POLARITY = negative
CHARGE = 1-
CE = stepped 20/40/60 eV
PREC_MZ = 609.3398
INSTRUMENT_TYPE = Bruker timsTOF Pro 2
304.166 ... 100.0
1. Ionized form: [2M-H]-
2. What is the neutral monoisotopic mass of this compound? 305.1739
3. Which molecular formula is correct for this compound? C16H23N3O3
4. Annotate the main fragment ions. 304.166 C16H22N3O3-
